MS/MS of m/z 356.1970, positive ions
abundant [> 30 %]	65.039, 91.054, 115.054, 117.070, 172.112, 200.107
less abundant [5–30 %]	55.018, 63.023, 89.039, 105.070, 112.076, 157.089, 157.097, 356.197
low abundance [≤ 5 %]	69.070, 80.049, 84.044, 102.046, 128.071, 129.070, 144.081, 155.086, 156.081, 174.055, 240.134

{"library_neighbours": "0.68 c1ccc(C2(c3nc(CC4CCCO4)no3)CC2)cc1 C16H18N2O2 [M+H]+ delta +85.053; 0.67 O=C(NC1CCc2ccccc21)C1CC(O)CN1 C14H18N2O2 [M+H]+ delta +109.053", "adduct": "[M+H]+", "neutral_mass": "355.1896", "formula": "C20H25N3O3", "precursor_ion": "C20H26N3O3+", "diagnostic_ions": "91.054 = benzyl/tropylium", "smiles": "C1C(NC(=O)C2(C)CCC(=O)NC2)CC(=O)N1C1CC1c1ccccc1", "instrument": "Orbitrap ID-X, MSn scans merged into one pseudo-MS2", "collision_energy": "merged NCE 20/30/40/60"}
